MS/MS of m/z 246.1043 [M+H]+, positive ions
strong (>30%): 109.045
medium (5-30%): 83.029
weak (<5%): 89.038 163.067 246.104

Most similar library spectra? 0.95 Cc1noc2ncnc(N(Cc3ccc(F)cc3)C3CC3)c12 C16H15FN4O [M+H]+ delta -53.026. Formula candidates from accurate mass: C15H16ClN (-0.4 ppm), C13H12FN3O (+2.4 ppm), C13H15N3S (-6.7 ppm); 14 CHNOPSFCl formulas within 10 ppm. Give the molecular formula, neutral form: C13H12FN3O. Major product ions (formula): 109.045 C7H6F+. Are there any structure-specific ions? 109.045 = fluorobenzyl. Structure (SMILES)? CCc1nc(C#N)c(NCc2ccc(F)cc2)o1. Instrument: Bruker timsTOF Pro 2. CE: 20/40/60 eV combined. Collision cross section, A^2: 160.6.
